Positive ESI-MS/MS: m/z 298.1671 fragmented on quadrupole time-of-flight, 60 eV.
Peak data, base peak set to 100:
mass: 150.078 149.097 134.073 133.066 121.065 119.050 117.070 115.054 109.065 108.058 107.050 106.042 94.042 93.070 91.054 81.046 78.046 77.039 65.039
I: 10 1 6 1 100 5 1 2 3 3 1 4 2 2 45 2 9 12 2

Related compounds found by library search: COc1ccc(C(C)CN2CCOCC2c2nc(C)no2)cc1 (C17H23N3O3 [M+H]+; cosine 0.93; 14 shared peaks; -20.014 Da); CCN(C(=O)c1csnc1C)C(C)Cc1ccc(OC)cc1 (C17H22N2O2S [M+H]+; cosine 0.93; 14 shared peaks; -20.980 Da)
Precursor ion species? [M+H]+
Best-fit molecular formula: C16H19N5O
Ion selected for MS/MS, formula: C16H20N5O+
Any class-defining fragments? 91.054 = benzyl/tropylium, 77.039 = phenyl
Output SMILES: CCC(Nc1ccc2nnc(C)n2n1)c1ccc(OC)cc1
